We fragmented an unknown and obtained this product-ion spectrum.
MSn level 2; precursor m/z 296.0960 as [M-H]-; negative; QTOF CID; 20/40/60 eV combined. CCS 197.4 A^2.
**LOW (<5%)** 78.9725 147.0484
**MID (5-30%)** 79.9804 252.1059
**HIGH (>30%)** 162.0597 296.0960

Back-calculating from [M-H]-, 296.0960 + 1.0073 yields a neutral mass of 297.1033 Da.
32 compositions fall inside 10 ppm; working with C14H19NO4S (-0.7 ppm; RDBE 6).
Annotated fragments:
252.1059 C13H18NO2S-, loss of carbon dioxide (CO2)
162.0597 C6H12NO2S-, loss of C8H6O2
79.9804 H2NO2S-, loss of C14H16O2
78.9725 HNO2S-, loss of C14H17O2
Best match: 4-{[1-(propan-2-yl)cyclopropanesulfonamido]methyl}benzoic acid (C14H19NO4S), SMILES N(Cc1ccc(C(=O)O)cc1)S(=O)(=O)C1(C(C)C)CC1
